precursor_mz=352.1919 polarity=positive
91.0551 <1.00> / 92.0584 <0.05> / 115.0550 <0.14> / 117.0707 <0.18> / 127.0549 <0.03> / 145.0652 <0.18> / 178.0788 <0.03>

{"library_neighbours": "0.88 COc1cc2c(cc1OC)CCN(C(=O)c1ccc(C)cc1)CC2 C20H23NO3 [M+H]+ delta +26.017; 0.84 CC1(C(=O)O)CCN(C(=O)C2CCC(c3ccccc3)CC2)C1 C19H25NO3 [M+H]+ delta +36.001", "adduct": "[M+H]+", "formula": "C22H25NO3", "precursor_ion": "C22H26NO3+", "name": "2-(1-benzofuran-2-yl)-N-benzyl-N-(2-hydroxy-2-methylpropyl)propanamide", "smiles": "c12ccccc1cc(C(C)C(=O)N(Cc1ccccc1)CC(C)(C)O)o2", "instrument": "Bruker timsTOF Pro 2", "collision_energy": "60 eV", "ccs": "186.5"}
